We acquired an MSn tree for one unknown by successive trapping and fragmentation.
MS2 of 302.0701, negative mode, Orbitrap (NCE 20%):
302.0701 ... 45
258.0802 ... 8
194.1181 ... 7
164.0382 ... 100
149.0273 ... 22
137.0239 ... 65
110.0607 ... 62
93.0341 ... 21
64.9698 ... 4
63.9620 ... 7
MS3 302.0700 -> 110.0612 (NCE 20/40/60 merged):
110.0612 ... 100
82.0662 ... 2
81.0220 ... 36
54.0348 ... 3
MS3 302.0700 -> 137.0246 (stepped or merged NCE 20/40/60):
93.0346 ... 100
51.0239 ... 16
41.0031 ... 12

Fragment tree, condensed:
C12H16NO6S- -(C6H8O5S)-> C6H8NO-
C12H16NO6S- -(C5H11NO3S)-> C7H5O3-
Question: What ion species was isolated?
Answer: [M-H]-
Question: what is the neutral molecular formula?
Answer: C12H17NO6S
Question: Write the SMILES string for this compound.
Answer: Cc1oc(CNS(=O)(=O)CC2CCCO2)cc1C(=O)O
